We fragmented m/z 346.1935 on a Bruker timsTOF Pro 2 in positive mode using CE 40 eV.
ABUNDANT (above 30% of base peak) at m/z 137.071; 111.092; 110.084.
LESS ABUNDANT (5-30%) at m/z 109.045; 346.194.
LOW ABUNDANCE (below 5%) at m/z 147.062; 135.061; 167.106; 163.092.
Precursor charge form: [M+H]+
Write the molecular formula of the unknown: C19H24FN3O2
What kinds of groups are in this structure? amide; benzene ring; pyrazole; aryl fluoride
Give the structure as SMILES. Cc1nn(C)c(C)c1C(=O)NCC1(c2ccc(F)cc2)CCOCC1
